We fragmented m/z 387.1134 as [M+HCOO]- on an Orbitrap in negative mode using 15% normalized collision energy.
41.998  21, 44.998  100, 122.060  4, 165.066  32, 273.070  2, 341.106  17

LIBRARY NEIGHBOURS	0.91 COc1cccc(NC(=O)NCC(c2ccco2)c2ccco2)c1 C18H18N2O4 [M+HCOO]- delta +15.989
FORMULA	C17H18N4O2S
FRAGMENTS	341.106 C17H17N4O2S-, 122.060 C7H8NO-, 41.998 CNO-
SMILES	COc1ccccc1NC(=O)NCC(c1cccs1)n1cccn1
